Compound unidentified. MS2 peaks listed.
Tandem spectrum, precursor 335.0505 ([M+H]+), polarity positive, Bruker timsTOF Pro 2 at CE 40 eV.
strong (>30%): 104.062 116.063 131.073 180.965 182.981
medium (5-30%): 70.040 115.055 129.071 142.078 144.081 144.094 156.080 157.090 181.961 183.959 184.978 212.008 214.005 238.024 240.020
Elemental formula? C14H15BrN4O. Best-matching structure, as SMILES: CC(C(=O)NC1(c2ccc(Br)cc2)CC1)n1cncn1. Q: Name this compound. N-[1-(4-bromophenyl)cyclopropyl]-2-(1H-1,2,4-triazol-1-yl)propanamide.
